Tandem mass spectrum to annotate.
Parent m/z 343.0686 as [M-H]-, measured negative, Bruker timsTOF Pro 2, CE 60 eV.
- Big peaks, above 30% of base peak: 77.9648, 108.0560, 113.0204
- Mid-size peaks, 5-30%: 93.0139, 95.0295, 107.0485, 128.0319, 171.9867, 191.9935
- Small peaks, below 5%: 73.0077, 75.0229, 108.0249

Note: [M-H]- assumed; M = 343.0686 + 1.0073 = 344.0759 Da.
Taking C13H14F2N4O3S from the 112 candidates at 10 ppm (+1.2 ppm error, RDBE 8).
With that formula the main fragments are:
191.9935 C6H4F2NO2S-, loss of C7H9N3O
113.0204 C6H3F2-, loss of C7H10N4O3S
108.0560 C5H6N3-, loss of C8H7F2NO3S
95.0295 C6H4F-, loss of C7H9FN4O3S
93.0139 C6H2F-, loss of C7H11FN4O3S
77.9648 NO2S-, loss of C13H13F2N3O
73.0077 C6H-, loss of C7H12F2N4O3S
Cleaved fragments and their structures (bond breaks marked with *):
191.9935 *NS(=O)(=O)c1cccc(F)c1F
113.0204 *c1cccc(F)c1F
108.0560 *CCC(*)c1ncn[nH]1
77.9648 *NS(*)(=O)=O
Spectrum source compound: O=S(=O)(NCC1CCC(c2ncn[nH]2)O1)c1cccc(F)c1F, C13H14F2N4O3S.
